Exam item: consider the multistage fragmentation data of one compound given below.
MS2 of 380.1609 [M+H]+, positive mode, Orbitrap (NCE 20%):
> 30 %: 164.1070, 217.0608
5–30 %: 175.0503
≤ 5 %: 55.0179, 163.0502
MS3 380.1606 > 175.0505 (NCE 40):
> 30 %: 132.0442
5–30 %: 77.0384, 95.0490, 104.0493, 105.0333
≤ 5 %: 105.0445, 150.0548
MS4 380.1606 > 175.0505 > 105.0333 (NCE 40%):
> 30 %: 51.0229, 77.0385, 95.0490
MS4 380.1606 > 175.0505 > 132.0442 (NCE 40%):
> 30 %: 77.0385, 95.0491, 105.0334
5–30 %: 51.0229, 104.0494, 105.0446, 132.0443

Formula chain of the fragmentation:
C21H22N3O4+ -(C12H15NO2)-> C9H7N2O2+ -(C2H2N2O)-> C7H5O+
C21H22N3O4+ -(C12H15NO2)-> C9H7N2O2+ -(CHNO)-> C8H6NO+
What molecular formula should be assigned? C21H21N3O4
Structure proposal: COc1cccc(C2(NC(=O)CCn3c(=O)[nH]c(=O)c4ccccc43)CC2)c1
